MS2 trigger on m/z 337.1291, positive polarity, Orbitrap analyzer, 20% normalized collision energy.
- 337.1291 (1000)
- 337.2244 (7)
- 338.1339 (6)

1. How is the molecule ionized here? [M+H]+
2. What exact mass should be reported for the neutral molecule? 336.1222
3. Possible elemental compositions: C18H16N4O3 (-1.2 ppm), C17H24Cl2F2 (-1.5 ppm), C10H18ClFN8O2 (-2.1 ppm), C17H20O7 (+2.7 ppm), C11H22ClN6O2P (-3.6 ppm); 35 CHNOPSFCl formulas within 5 ppm
4. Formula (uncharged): C18H16N4O3
